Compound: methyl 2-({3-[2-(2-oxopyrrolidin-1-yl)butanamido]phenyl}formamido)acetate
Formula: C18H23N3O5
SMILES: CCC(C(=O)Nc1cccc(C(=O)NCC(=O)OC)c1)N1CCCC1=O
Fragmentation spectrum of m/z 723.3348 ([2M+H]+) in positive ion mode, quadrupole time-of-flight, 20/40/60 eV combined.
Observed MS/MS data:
126.092 999 C7H12NO+
154.087 702 C8H12NO2+
273.123 55 C15H17N2O3+
362.172 666 C18H24N3O5+
CCS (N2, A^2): 260.1
